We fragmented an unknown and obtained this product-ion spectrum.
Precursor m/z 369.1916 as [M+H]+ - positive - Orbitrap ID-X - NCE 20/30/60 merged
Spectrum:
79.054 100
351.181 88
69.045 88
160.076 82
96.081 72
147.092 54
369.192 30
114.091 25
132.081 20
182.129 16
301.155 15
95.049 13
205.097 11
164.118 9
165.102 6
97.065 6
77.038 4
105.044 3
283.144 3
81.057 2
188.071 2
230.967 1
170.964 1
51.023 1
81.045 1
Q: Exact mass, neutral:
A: 368.1848
Q: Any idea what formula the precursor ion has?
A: C20H25N4O3+
Q: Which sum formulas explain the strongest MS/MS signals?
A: 351.181 C20H23N4O2+, 160.076 C10H10NO+, 96.081 C6H10N+, 79.054 C6H7+, 69.045 C3H5N2+
Q: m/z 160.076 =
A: C10H10NO+
Q: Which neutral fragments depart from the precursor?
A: H2O (water) to 351.181
Q: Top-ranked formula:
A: C20H24N4O3
Q: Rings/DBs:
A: 11
Q: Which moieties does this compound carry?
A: amide; lactam; alcohol; benzene ring; pyrazole
Q: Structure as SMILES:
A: N1C(=O)CCc2cc(CC(=O)NC3CC(Cn4cccn4)CC3O)ccc21
